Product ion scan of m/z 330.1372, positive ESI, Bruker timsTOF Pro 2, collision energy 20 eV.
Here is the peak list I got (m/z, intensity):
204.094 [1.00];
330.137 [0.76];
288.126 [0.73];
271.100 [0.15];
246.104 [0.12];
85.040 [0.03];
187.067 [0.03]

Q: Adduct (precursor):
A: [M+H]+
Q: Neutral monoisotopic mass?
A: 329.1288
Q: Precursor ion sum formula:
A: C16H17FN5O2+
Q: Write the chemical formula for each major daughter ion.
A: 288.126 C14H15FN5O+; 271.100 C14H12FN4O+; 246.104 C13H13FN3O+; 204.094 C11H11FN3+
Q: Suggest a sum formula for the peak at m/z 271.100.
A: C14H12FN4O+
Q: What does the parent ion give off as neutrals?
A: C2H2O (ketene) to 288.126
Q: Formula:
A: C16H16FN5O2
Q: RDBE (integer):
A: 11
Q: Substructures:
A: amide, aniline nitrogen, nitrile, benzene ring, pyrrolidine, aryl fluoride
Q: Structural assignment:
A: CC(=O)NC1(c2nc(C)no2)CCN(c2ccc(C#N)cc2F)C1
